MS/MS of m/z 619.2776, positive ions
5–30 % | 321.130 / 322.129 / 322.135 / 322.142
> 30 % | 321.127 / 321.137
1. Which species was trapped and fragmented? [2M+Na]+
2. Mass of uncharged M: 298.1430
3. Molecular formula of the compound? C16H18N4O2
4. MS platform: Bruker timsTOF Pro 2
5. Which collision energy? 20 eV
6. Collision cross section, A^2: 258.6
